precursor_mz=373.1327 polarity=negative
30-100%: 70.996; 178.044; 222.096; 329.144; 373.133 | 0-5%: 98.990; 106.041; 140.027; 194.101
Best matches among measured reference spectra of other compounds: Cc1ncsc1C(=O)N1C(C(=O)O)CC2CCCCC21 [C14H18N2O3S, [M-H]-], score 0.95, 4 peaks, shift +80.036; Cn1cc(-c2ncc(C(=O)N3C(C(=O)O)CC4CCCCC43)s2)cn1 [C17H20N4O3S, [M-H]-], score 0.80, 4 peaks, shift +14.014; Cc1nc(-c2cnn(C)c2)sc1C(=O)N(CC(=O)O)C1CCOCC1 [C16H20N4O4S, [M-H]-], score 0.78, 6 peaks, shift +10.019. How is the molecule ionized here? [M-H]-. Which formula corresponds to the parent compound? C18H22N4O3S. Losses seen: CO2 (carbon dioxide) to 329.144. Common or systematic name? 1-[4-methyl-2-(1-methyl-1H-pyrazol-4-yl)-1,3-thiazole-5-carbonyl]-octahydro-1H-indole-2-carboxylic acid. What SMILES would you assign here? Cc1nc(-c2cnn(C)c2)sc1C(=O)N1C(C(=O)O)CC2CCCCC21. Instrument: Bruker timsTOF Pro 2. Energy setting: 20/40/60 eV combined. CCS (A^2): 199.4.
